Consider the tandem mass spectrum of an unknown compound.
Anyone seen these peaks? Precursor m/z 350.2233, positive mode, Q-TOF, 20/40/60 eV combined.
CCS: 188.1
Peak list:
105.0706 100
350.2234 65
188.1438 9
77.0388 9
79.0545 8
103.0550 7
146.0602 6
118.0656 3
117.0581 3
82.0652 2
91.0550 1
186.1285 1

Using [M+H]+, the arithmetic 350.2233 - 1.0073 gives 349.2160 Da for M.
Mass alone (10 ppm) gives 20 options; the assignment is C22H27N3O, error +1.7 ppm, RDBE 11.
Peak-by-peak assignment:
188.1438 C13H18N+, loss of C9H10N2O
105.0706 C8H9+, loss of C14H19N3O
103.0550 C8H7+, loss of C14H21N3O
79.0545 C6H7+, loss of C16H21N3O
77.0388 C6H5+, loss of C16H23N3O; phenyl
Bond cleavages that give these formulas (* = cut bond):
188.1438 *C1CCN(Cc2ccccc2C)CC1
105.0706 *Cc1ccccc1C
103.0550 *Cc1ccccc1C
79.0545 *c1ccccc1*
Conclusion: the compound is Cc1ccccc1CN1CCC(NC(=O)c2cccnc2C2CC2)CC1, formula C22H27N3O.
